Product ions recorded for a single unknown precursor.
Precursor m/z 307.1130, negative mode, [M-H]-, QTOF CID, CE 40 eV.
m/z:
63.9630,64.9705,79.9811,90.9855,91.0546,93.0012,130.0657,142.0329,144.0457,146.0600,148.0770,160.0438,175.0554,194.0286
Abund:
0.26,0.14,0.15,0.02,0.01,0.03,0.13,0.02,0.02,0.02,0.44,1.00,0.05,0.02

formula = C15H20N2O3S
smiles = CC(C)(C#N)CCS(=O)(=O)NC1c2ccccc2CC1O
